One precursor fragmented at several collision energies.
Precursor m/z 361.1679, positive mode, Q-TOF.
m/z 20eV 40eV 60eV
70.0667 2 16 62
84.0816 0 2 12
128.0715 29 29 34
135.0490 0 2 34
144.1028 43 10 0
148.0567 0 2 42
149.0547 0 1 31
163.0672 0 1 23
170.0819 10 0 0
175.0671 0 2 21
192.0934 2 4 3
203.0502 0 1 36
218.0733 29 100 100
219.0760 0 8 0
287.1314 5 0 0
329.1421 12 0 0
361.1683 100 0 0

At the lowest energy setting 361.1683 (C18H22FN4O3+) is the base peak; at the highest, 218.0733 (C11H9FN3O+) is.
adduct: [M+H]+
fragments: 329.1421 C17H18FN4O2+, 218.0733 C11H9FN3O+, 175.0671 C10H8FN2+, 163.0672 C9H8FN2+, 144.1028 C7H14NO2+, 128.0715 C6H10NO2+, 84.0816 C5H10N+, 70.0667 C4H8N+
formula: C18H21FN4O3
smiles: COC(=O)CC1CCCN1C(=O)Nc1cc(-c2ccc(F)cc2)n(C)n1
